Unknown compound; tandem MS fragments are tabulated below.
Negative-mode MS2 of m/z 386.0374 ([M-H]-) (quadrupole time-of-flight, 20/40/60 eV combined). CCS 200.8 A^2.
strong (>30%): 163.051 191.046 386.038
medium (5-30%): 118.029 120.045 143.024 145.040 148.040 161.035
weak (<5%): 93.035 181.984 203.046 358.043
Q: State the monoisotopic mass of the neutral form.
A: 387.0444
Q: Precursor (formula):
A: C18H13ClN3O3S-
Q: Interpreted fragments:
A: 191.046 C9H7N2O3-, 163.051 C8H7N2O2-, 120.045 C7H6NO-
Q: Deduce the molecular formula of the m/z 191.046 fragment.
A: C9H7N2O3-
Q: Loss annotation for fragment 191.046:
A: C9H6ClNS
Q: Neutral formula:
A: C18H14ClN3O3S
Q: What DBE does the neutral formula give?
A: 13
Q: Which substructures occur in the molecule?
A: amide, lactam, benzene ring, thiazole, aryl chloride
Q: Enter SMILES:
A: O=C1COc2ccc(C(=O)NCCc3nc4cc(Cl)ccc4s3)cc2N1
